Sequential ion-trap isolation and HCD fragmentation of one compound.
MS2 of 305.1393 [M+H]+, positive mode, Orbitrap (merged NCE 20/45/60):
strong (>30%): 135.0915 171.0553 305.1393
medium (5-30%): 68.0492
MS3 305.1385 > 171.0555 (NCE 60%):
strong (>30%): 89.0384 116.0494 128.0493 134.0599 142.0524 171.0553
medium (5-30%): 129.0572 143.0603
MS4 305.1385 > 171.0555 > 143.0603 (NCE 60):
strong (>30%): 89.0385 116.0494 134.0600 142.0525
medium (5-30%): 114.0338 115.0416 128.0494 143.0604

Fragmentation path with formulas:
C18H17N4O+ -(C8H10N2)-> C10H7N2O+ -(CO)-> C9H7N2+
Question: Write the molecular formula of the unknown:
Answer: C18H16N4O
Question: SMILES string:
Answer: Cc1cc(C(=O)Nc2cccc3ncccc23)nc(C2CC2)n1
